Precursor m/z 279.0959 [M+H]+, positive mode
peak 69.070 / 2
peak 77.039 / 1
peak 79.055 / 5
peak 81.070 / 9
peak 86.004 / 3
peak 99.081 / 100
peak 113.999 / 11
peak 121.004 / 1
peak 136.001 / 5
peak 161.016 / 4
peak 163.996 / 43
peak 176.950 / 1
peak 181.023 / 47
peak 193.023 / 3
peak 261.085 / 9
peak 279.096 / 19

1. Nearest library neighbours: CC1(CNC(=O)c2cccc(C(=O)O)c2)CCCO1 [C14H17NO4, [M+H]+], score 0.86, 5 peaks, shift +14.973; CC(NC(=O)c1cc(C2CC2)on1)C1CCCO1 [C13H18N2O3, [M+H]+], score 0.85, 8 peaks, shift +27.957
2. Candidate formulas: C11H13F3N2O3 (+2.9 ppm), C15H16FO2P (+5.1 ppm), C6H14ClF3N6O (+5.9 ppm), C9H10F4N6 (-6.1 ppm), C14H18N2S2 (-9.1 ppm); 32 CHNOPSFCl formulas within 10 ppm
3. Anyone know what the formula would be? C11H13F3N2O3
4. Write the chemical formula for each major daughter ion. 261.085 C11H12F3N2O2+, 193.023 C6H4F3N2O2+, 181.023 C5H4F3N2O2+, 163.996 C5HF3NO2+, 136.001 C4HF3NO+, 99.081 C6H11O+, 81.070 C6H9+, 79.055 C6H7+
5. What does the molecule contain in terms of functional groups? amide; trifluoromethyl
6. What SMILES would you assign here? CC1(CNC(=O)c2ncoc2C(F)(F)F)CCCO1
7. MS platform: Bruker timsTOF Pro 2
8. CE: stepped 20/40/60 eV
9. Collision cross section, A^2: 153.4
